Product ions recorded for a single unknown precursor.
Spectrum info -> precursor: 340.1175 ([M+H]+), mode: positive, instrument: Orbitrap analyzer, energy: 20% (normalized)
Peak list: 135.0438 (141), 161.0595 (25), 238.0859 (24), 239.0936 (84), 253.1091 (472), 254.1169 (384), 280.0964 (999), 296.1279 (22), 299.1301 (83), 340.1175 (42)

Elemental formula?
C19H17NO5
Annotation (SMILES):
COc1ccc(-c2noc(CC(=O)O)c2-c2ccc(OC)cc2)cc1
Can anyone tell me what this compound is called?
mofezolac
